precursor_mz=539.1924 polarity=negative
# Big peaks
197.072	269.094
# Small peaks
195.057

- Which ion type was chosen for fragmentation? [2M-H]-
- Composition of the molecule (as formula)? C15H14N2O3
- Which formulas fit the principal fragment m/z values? 269.094 C15H13N2O3-, 197.072 C12H9N2O-
- In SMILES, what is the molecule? CC(Oc1cccc(C=Cc2ccncn2)c1)C(=O)O
- Instrument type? Bruker timsTOF Pro 2
- Which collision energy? stepped 20/40/60 eV
- CCS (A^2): 214.8
